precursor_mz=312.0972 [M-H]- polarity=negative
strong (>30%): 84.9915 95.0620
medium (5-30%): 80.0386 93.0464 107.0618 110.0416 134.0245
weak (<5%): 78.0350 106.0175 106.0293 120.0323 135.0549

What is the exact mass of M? 313.1038
What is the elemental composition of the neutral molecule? C14H14F3N3O2
What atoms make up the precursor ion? C14H13F3N3O2-
Formula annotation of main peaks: 134.0245 C7H4NO2-, 107.0618 C6H7N2-, 106.0293 C6H4NO-, 95.0620 C5H7N2-, 93.0464 C5H5N2-, 84.9915 CF3O-, 78.0350 C5H4N-
double_bond_equivalents: 8
Candidate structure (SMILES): CCc1nccn1CC(=O)Nc1ccc(OC(F)(F)F)cc1
Instrument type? Bruker timsTOF Pro 2
Energy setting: 60 eV
Collision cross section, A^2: 170.1
